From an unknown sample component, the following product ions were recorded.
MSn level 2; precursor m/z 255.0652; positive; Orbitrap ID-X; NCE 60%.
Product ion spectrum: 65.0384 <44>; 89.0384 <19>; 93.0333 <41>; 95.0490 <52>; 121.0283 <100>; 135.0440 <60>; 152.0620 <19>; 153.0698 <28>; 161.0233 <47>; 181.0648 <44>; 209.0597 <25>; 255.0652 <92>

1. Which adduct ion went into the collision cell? [M+H]+
2. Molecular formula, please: C15H10O4
3. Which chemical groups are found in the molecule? phenol, benzene ring
4. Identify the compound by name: 3',4'-Dihydroxyflavone
5. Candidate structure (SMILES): O=c1cc(-c2ccc(O)c(O)c2)oc2ccccc12
